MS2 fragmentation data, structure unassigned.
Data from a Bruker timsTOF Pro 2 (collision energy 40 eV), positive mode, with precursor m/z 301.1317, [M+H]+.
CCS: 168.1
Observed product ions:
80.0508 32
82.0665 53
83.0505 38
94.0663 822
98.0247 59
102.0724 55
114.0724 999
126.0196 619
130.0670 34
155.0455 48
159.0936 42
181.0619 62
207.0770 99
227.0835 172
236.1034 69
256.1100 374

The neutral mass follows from [M+H]+ as 301.1317 - 1.0073 = 300.1244 Da.
Accurate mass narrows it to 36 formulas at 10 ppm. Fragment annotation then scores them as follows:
C12H17FN4O4 +3.5 ppm, 100%
C10H19F3N4OS +4.2 ppm, 97%
C13H18F2N4S +8.0 ppm, 82%
best_formula=C12H17FN4O4 ppm_error=+3.5 rdbe=6
So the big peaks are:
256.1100 C11H15FN3O3+, loss of formamide (or NH3 + CO) (CH3NO)
236.1034 C11H14N3O3+, loss of CH4FNO
227.0835 C10H12FN2O3+, loss of C2H6N2O
207.0770 C10H11N2O3+, loss of C2H7FN2O
114.0724 C6H9FN+, loss of C6H9N3O4
Bond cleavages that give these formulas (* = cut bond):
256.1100 *CN1CC(F)CC1CNC(=O)c1cc(OC)no1
236.1034 *CN1CC(*)CC1CNC(=O)c1cc(OC)no1
227.0835 *CC(F)CC(*)CNC(=O)c1cc(OC)no1
114.0724 *CC1CC(F)CN1C*
Best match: N-{[(2S,4S)-1-(carbamoylmethyl)-4-fluoropyrrolidin-2-yl]methyl}-3-methoxy-1,2-oxazole-5-carboxamide (C12H17FN4O4), SMILES COc1cc(C(=O)NCC2CC(F)CN2CC(N)=O)on1
